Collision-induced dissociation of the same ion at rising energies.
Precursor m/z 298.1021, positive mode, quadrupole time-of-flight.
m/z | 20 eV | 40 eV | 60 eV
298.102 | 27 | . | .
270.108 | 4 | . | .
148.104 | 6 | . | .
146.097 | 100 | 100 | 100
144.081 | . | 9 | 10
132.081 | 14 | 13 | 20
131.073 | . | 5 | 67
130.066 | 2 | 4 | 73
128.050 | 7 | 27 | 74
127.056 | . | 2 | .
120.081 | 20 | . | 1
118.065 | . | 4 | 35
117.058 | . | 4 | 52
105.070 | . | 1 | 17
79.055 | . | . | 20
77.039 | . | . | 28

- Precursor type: [M+H]+
- Annotate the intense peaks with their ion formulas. 146.097 C10H12N+, 132.081 C9H10N+, 131.073 C9H9N+, 130.066 C9H8N+, 128.050 C9H6N+, 120.081 C8H10N+, 118.065 C8H8N+, 117.058 C8H7N+
- what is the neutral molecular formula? C16H15N3OS
- Please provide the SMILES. CC(c1nc(-c2cccs2)no1)N1CCc2ccccc21
